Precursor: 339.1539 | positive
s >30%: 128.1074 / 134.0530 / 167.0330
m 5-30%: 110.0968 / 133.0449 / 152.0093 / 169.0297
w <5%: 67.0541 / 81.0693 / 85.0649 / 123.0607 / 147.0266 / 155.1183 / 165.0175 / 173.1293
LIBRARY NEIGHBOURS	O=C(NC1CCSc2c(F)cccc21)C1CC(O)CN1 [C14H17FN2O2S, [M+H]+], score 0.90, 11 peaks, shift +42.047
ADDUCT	[M+H]+
FORMULA	C17H23FN2O2S
PRECURSOR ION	C17H24FN2O2S+
FRAGMENTS	167.0330 C9H8FS+, 134.0530 C9H7F+, 133.0449 C9H6F+, 128.1074 C7H14NO+, 110.0968 C7H12N+
SMILES	CN(CC(=O)NC1CCSc2c(F)cccc21)C1CCCC1O
INSTRUMENT	Bruker timsTOF Pro 2
COLLISION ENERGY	40 eV
CCS	182.8
